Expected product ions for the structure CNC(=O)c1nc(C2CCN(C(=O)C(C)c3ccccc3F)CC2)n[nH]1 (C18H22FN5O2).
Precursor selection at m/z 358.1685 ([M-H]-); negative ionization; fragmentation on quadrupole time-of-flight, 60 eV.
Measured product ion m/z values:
(208.122 96);(208.119 97) (C9H14N5O-);(208.116 122) (C12H15FNO-);(151.104 96);(151.101 255);(151.097 267);(151.065 999);(151.062 222) (C6H7N4O-);(149.084 145);(146.061 305) (C9H8NO-);(94.040 96) (C4H4N3-).
